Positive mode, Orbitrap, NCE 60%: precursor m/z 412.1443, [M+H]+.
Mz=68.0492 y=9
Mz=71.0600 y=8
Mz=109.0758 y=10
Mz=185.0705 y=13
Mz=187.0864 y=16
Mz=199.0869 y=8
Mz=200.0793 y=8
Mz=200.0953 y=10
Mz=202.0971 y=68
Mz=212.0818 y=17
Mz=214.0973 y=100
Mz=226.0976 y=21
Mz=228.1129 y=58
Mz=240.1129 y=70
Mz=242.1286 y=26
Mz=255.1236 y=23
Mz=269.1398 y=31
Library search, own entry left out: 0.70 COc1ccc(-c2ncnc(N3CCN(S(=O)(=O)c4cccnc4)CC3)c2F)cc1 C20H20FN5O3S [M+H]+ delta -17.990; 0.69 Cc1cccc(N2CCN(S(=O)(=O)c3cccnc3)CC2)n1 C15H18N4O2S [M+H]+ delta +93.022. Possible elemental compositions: C20H21N5O3S (+1.2 ppm), C15H16F3N9O2 (-2.1 ppm), C15H22ClN9OS (+3.3 ppm), C11H28Cl2FN7O2S (-3.9 ppm); 85 CHNOPSFCl formulas within 5 ppm. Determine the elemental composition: C20H21N5O3S. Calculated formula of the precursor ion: C20H22N5O3S+. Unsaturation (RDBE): 13. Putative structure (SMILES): COc1ccccc1-c1ccc(N2CCN(S(=O)(=O)c3cccnc3)CC2)nn1.
